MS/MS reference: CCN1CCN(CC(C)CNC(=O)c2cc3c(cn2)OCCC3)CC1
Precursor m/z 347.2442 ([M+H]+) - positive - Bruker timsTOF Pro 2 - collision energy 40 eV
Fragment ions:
above 30% of base peak: m/z 134.0610 [C8H8NO+]	162.0561 [C9H8NO2+]	191.0821 [C10H11N2O2+]	233.1293 [C13H17N2O2+]
5-30%: m/z 161.0718 [C9H9N2O+]	180.0662
below 5%: m/z 127.1240 [C7H15N2+]	152.0717	169.1710 [C10H21N2+]	215.1189 [C13H15N2O+]	347.2445 [C19H31N4O2+]
